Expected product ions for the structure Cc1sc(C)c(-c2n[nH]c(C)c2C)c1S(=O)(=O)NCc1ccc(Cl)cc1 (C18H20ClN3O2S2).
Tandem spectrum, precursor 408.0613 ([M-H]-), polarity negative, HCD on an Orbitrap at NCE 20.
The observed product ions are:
64.970, 9 | 201.972, 21 | 205.079, 88 | 269.040, 100 | 408.059, 18
